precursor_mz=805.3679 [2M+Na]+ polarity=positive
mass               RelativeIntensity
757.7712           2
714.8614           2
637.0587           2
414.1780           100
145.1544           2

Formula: C23H25N3O3
Precursor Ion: C46H50N6NaO6+
Smiles: O=C(NCC(c1ccccc1)N(C)C)c1ccc(C)c(NC(=O)c2ccco2)c1
Name: N-(5-{[2-(dimethylamino)-2-phenylethyl]carbamoyl}-2-methylphenyl)furan-2-carboxamide
Instrument: Bruker timsTOF Pro 2
Collision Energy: 20 eV
Ccs: 286.9
